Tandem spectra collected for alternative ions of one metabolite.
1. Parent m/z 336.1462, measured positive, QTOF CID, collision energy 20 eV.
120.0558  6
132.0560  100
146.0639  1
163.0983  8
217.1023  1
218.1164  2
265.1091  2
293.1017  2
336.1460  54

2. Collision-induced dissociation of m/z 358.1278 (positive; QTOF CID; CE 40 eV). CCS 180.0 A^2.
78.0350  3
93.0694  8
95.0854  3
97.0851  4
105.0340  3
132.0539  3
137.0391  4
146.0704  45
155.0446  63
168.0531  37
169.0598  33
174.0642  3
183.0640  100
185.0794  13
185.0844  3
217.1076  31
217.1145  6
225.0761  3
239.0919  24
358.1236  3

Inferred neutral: 335.1389 from 336.1462 as [M+H]+, 335.1386 from 358.1278 as [M+Na]+
formula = C18H17N5O2
fragments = from the [M+Na]+ precursor, 217.1076 C11H13N4O+; 185.0794 C8H10N4Na+; 183.0640 C8H8N4Na+; 168.0531 C8H7N3Na+; 146.0704 C8H8N3+
name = 2-(2-cyanophenoxy)-N-methyl-N-({[1,2,4]triazolo[4,3-a]pyridin-3-yl}methyl)propanamide
smiles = CC(Oc1ccccc1C#N)C(=O)N(C)Cc1nnc2ccccn12
